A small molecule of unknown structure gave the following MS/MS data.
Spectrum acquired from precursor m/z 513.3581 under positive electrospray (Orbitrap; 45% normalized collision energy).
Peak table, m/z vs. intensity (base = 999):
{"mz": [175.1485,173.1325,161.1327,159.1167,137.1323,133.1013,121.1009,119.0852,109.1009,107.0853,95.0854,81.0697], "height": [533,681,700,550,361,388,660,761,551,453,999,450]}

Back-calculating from [M+H]+, 513.3581 - 1.0073 yields a neutral mass of 512.3508 Da.
Got 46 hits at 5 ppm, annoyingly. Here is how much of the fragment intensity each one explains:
C33H52S2 -0.4 ppm, 100%
C29H49FO6 -1.0 ppm, 100%
C32H48O5 +1.3 ppm, 100%
C32H48O5 and C33H52S2 tie on the fragments. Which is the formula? C32H48O5 (+1.3 ppm, RDBE 9).
Which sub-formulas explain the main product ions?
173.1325 C13H17+, loss of C19H32O5
161.1327 C12H17+, loss of C20H32O5
159.1167 C12H15+, loss of C20H34O5
121.1009 C9H13+, loss of C23H36O5
119.0852 C9H11+, loss of C23H38O5
109.1009 C8H13+, loss of C24H36O5
95.0854 C7H11+, loss of C25H38O5
Source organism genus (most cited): Boswellia
Annotated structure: AKBA (C32H48O5), CC(=O)OC1CCC2(C)C(CCC3(C)C2C(=O)C=C2C4C(C)C(C)CCC4(C)CCC23C)C1(C)C(=O)O
